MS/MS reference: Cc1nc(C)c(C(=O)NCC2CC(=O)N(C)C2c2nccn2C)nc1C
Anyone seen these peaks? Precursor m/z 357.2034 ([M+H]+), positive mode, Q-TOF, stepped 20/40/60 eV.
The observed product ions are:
80.0501 4 C5H6N+
82.0658 11 C5H8N+
83.0613 15 C4H7N2+
110.0606 85 C6H8NO+
121.0765 24 C7H9N2+
133.0765 7 C8H9N2+
149.0715 16 C8H9N2O+
161.0716 3 C9H9N2O+
178.0979 4 C9H12N3O+
180.1137 16 C9H14N3O+
192.1139 6 C10H14N3O+
308.1516 3 C17H18N5O+
326.1624 7 C17H20N5O2+
357.2048 100 C18H25N6O2+
